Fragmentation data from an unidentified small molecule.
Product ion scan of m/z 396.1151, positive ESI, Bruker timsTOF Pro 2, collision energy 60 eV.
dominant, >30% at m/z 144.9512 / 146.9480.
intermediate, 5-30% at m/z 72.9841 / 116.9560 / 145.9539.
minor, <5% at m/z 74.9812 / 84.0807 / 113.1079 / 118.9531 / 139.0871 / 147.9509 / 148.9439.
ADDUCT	[M+H]+
NEUTRAL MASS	395.1070
PRECURSOR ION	C18H23ClN3O3S+
FRAGMENTS	144.9512 C5H2ClOS+; 116.9560 C4H2ClS+
FORMULA	C18H22ClN3O3S
RDBE	9
GROUPS	amide; lactam; piperidine; piperazine; thiophene; aryl chloride
NAME	4-[1-(5-chlorothiophene-2-carbonyl)piperidine-4-carbonyl]-1-cyclopropylpiperazin-2-one
SMILES	O=C(c1ccc(Cl)s1)N1CCC(C(=O)N2CCN(C3CC3)C(=O)C2)CC1
